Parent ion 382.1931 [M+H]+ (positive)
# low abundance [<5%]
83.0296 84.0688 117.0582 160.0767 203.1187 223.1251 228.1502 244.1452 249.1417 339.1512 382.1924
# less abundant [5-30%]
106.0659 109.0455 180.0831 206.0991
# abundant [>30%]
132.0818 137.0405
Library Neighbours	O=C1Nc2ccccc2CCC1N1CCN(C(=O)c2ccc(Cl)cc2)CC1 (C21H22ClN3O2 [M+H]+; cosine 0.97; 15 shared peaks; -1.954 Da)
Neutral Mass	381.1853
Formula	C22H24FN3O2
Smiles	Cc1ccc(C(=O)N2CCN(C3CCc4ccccc4NC3=O)CC2)cc1F
Instrument	Bruker timsTOF Pro 2
Collision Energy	40 eV
Ccs	197.7
